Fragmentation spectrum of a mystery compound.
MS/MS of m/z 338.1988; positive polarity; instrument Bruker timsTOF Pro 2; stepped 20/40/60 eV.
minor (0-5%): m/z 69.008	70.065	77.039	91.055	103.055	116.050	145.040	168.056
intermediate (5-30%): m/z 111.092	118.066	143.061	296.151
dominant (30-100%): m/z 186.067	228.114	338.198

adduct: [M+H]+
formula: C19H23N5O
smiles: CC(C)n1nc(-c2ccccc2)cc1NC(=O)N(CCC#N)C1CC1
name: 3-(2-cyanoethyl)-3-cyclopropyl-1-[3-phenyl-1-(propan-2-yl)-1H-pyrazol-5-yl]urea
